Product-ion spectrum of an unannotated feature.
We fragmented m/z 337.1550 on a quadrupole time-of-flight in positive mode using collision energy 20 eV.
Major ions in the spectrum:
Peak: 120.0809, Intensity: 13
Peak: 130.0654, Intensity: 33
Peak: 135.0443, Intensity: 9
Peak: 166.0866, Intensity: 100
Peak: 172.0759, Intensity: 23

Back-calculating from [M+H]+, 337.1550 - 1.0073 yields a neutral mass of 336.1477 Da.
With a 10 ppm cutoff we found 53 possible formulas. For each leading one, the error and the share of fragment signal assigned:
C20H20N2O3 +1.0 ppm, 100%
C13H20N8OS -1.1 ppm, 100%
C17H21FN2O4 -2.4 ppm, 100%
C15H21ClN6O +3.5 ppm, 100%
Parsimony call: C20H20N2O3 (+1.0 ppm, RDBE 12) beats C13H20N8OS, which covers the fragments equally but needs more heteroatom kinds.
Fragment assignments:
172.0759 C11H10NO+, loss of C9H11NO2
166.0866 C9H12NO2+, loss of C11H9NO
135.0443 C8H7O2+, loss of C12H14N2O
130.0654 C9H8N+, loss of C11H13NO3
120.0809 C8H10N+, loss of C12H11NO3
Pretty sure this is 2-[3-(1H-indol-5-yl)-N-methylpropanamido]-2-phenylacetic acid, C20H20N2O3, SMILES CN(C(=O)CCc1ccc2[nH]ccc2c1)C(C(=O)O)c1ccccc1.
